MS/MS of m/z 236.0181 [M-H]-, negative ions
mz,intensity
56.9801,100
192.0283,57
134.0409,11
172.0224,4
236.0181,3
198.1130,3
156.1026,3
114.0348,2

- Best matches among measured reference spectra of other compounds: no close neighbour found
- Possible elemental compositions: C8H6F3NO4 (+2.0 ppm), C11H8FNO2S (-2.5 ppm), C5H11Cl2F2N3O (+2.8 ppm), C5H7F4NO5 (-2.8 ppm), C4H11ClF2N3O2P (+3.5 ppm); 8 CHNOPSFCl formulas within 5 ppm
- Top-ranked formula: C11H8FNO2S
- What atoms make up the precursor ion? C11H7FNO2S-
- Note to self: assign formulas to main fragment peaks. 192.0283 C10H7FNS-, 172.0224 C10H6NS-
- Which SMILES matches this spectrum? O=C(O)c1cnc(Cc2ccccc2F)s1
- Instrument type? Orbitrap ID-X, MSn scans merged into one pseudo-MS2
- Energy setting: stepped or merged NCE 15/20/40/60
